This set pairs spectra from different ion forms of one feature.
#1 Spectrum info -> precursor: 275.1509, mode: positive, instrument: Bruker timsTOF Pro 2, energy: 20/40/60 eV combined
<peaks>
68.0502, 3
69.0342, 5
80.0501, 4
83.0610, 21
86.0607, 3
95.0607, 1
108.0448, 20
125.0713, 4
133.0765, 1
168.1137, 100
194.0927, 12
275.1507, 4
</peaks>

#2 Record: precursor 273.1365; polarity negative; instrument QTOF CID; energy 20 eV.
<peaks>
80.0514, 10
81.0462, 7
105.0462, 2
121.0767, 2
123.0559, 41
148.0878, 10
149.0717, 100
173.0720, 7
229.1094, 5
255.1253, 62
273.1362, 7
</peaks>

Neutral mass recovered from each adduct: 274.1436 from 275.1509 as [M+H]+, 274.1438 from 273.1365 as [M-H]-.
Question: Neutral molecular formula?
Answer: C14H18N4O2
Question: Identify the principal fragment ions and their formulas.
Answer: from the [M-H]- precursor, 255.1253 C14H15N4O-, 149.0717 C8H9N2O-, 148.0878 C8H10N3-, 123.0559 C6H7N2O-, 80.0514 C5H6N-
Question: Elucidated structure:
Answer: Cc1cnn(C2C(O)CC2NC(=O)c2[nH]ccc2C)c1
